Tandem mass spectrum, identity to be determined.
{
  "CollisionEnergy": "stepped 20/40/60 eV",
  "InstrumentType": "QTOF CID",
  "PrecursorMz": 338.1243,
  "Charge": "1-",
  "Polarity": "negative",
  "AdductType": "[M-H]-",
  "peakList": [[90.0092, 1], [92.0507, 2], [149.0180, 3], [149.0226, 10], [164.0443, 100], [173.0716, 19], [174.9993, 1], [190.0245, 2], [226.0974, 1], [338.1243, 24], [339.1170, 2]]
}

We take [M-H]-, so the intact neutral weighs 338.1243 + 1.0073 = 339.1316 Da.
Only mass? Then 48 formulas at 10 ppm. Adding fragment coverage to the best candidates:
C17H20ClF2N3 +0.6 ppm, 98%
C11H18N9O2P -1.6 ppm, 98%
C15H16F3N5O +2.6 ppm, 97%
C13H21N7S2 +4.7 ppm, 98%
C12H17N7O5 +7.3 ppm, 98%
The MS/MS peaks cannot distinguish C15H16F3N5O from C13H21N7S2. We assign C15H16F3N5O (+2.6 ppm error, RDBE 9).
Annotated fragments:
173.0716 C10H9N2O-, loss of C5H6F3N3
164.0443 C5H5F3N3-, loss of C10H10N2O
Interpreted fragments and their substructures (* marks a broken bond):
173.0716 *C(=O)NC1CCCc2cccnc21
164.0443 *Nc1cn(C)nc1C(F)(F)F
The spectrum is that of 3-[1-methyl-3-(trifluoromethyl)-1H-pyrazol-4-yl]-1-[(8S)-5,6,7,8-tetrahydroquinolin-8-yl]urea, C15H16F3N5O, SMILES Cn1cc(NC(=O)NC2CCCc3cccnc32)c(C(F)(F)F)n1.
A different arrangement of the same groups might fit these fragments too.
